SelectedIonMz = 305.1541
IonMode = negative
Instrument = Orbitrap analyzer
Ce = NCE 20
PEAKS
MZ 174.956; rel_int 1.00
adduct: [M+Cl]-
candidate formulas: C16H22N4 (+0.9 ppm), C13H23FN4O (-3.3 ppm)
formula: C16H22N4
